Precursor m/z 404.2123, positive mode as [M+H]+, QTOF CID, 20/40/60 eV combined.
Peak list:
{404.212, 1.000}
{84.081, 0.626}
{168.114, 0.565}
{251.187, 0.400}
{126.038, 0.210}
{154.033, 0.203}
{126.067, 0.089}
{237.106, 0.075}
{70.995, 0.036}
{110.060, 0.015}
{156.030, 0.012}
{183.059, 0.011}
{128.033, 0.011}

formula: C20H29N5O2S
smiles: C1C(n2ncc(N(C)C(C)C)cc2=O)CCCN1C(=O)Cc1csc(CC)n1
